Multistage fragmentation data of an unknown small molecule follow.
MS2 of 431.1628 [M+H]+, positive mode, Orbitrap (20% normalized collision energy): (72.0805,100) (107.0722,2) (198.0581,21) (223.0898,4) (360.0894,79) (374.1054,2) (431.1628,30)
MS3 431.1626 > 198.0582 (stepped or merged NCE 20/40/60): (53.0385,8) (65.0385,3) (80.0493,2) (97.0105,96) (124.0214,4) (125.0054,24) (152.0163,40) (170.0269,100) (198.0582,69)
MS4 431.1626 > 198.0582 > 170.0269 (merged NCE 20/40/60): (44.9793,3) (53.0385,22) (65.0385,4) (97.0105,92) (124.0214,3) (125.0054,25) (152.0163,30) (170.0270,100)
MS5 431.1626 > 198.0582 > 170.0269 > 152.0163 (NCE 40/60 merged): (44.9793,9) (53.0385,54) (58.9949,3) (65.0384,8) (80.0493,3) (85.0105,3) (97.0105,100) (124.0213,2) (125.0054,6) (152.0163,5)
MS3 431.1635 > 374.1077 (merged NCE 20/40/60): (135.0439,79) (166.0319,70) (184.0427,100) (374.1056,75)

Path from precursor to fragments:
C22H27N2O5S+ -(C13H15NO3)-> C9H12NO2S+ -(C2H4)-> C7H8NO2S+ -(H2O)-> C7H6NOS+
C22H27N2O5S+ -(C3H7N)-> C19H20NO5S+
Write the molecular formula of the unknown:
C22H26N2O5S
SMILES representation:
CCOC(=O)c1c(NC(=O)Cc2ccc3c(c2)OCO3)sc2c1CCN(C(C)C)C2
